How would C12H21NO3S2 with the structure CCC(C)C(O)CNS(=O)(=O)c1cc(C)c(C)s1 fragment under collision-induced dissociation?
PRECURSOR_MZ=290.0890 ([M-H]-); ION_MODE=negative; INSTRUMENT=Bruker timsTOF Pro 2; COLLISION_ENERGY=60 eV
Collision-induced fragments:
strong (>30%): 111.0268 77.9647
medium (5-30%): 96.0035 70.9957
weak (<5%): 190.0000 63.9617
